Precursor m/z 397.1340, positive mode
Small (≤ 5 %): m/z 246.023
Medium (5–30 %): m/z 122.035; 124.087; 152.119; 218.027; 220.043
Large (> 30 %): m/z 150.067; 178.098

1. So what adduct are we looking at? [M+H]+
2. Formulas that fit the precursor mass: C20H20N4O3S (+2.8 ppm), C18H22F2N4S2 (+3.4 ppm), C16H20N4O8 (-3.5 ppm), C19H22ClFN2O4 (+3.8 ppm); 170 CHNOPSFCl formulas within 10 ppm
3. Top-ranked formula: C20H20N4O3S
4. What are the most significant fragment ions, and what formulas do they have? 220.043 C11H10NO2S+; 218.027 C11H8NO2S+; 178.098 C9H12N3O+; 152.119 C8H14N3+; 150.067 C7H8N3O+
5. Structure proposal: CCn1nc(NC(=O)Cc2csc(-c3ccc4c(c3)OCO4)n2)cc1C1CC1
6. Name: 2-[2-(1,3-dioxaindan-5-yl)-1,3-thiazol-4-yl]-N-(5-cyclopropyl-1-ethyl-1H-pyrazol-3-yl)acetamide
7. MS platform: Bruker timsTOF Pro 2
8. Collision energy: 40 eV
9. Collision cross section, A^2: 196.4
